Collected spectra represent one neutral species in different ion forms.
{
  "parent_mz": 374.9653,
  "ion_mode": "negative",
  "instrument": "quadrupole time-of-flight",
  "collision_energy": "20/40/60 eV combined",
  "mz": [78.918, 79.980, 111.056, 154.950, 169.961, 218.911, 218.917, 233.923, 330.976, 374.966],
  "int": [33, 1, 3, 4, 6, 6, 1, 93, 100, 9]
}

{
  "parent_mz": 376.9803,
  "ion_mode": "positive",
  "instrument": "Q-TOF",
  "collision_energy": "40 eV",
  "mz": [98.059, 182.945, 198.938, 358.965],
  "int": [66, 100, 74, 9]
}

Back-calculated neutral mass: 375.9726 from 374.9653 as [M-H]-, 375.9730 from 376.9803 as [M+H]+.
formula	C12H13BrN2O5S
fragments	from the [M-H]- precursor, 330.976 C11H12BrN2O3S-, 233.923 C6H5BrNO2S-, 218.911 C6H4BrO2S-, 154.950 C6H4Br-, 78.918 Br-
smiles	CN1CC(NS(=O)(=O)c2ccc(C(=O)O)cc2Br)CC1=O
